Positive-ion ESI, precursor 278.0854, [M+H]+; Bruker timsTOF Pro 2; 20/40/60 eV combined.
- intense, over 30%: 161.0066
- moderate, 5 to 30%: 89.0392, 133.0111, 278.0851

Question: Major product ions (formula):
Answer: 161.0066 C9H5OS+; 133.0111 C8H5S+
Question: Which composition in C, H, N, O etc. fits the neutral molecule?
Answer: C14H15NO3S
Question: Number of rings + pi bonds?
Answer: 8
Question: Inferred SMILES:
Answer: C1(OC)CN(C(=O)c2csc3ccccc23)CC1O
